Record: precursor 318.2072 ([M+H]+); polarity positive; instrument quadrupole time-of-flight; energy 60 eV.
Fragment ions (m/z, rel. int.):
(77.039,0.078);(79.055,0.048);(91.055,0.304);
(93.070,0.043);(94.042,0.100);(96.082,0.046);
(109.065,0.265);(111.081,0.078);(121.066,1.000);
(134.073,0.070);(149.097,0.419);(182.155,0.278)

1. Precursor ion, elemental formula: C19H28NO3+
2. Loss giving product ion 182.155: C8H8O2
3. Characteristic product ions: 77.039 = phenyl
4. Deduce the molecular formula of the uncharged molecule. C19H27NO3
5. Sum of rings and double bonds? 7
6. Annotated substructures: amide, methoxy, benzene ring, pyrrolidine
7. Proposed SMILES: COc1ccc(C(C)(C)C(=O)N2CCC3(CCCOC3)C2)cc1
